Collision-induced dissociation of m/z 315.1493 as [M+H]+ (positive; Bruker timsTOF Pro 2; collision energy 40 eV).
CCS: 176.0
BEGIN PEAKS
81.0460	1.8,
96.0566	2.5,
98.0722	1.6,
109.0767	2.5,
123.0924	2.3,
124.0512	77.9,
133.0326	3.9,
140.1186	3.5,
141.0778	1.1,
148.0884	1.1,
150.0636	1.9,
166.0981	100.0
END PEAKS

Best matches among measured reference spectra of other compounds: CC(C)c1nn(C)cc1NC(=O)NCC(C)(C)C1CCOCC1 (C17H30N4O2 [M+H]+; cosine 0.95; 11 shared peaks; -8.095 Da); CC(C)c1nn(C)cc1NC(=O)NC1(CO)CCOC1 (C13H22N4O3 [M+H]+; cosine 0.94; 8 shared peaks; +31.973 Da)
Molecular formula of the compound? C13H22N4O3S
Product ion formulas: 166.0981 C8H12N3O+; 140.1186 C7H14N3+; 133.0326 C5H9O2S+; 124.0512 C5H6N3O+
Which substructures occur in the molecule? sulfone, urea, pyrazole
Suggested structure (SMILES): CC(C)c1nn(C)cc1NC(=O)NC1(C)CCS(=O)(=O)C1
